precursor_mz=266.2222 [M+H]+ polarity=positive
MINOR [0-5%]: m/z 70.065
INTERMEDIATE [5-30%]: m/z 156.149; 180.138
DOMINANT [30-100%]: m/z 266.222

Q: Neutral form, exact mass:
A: 265.2154
Q: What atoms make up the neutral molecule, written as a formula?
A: C15H27N3O
Q: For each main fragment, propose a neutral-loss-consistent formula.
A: 180.138 C11H18NO+, 156.149 C8H18N3+, 70.065 C4H8N+
Q: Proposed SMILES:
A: O=C(CC1CCCC1)N1CCC(N2CCNCC2)C1
Q: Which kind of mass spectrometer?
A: Orbitrap ID-X
Q: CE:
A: NCE 20
